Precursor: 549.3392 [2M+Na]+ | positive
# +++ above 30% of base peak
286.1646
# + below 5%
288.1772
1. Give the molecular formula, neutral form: C13H21N5O
2. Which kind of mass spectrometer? Bruker timsTOF Pro 2
3. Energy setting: 40 eV
4. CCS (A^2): 249.3
